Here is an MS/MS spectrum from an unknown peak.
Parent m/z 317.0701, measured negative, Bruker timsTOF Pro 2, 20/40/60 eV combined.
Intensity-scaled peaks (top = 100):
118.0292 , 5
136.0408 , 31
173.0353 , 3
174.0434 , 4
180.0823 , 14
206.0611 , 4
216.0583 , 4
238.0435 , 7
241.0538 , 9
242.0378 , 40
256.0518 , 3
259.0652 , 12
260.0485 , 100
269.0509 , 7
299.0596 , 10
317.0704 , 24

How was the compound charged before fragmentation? [M-H]-. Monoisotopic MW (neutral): 318.0771. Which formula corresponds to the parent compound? C16H15ClN2O3. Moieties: amide, benzene ring, aryl chloride. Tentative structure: c1ccc(C(N)=O)c(OCC(=O)NCc2cccc(Cl)c2)c1.
